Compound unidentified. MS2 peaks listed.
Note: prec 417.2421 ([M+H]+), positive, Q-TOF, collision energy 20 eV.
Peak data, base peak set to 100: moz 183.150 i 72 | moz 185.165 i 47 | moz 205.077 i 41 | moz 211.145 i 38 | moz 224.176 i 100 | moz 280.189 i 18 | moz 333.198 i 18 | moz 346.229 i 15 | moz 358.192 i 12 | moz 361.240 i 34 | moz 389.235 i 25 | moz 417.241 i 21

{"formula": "C21H29FN6O2", "groups": "amide; benzene ring; piperidine; aryl fluoride", "smiles": "Cc1nnnn1C(Cc1ccc(F)cc1)C(=O)N1CCC(C(=O)N(C)C(C)C)CC1"}
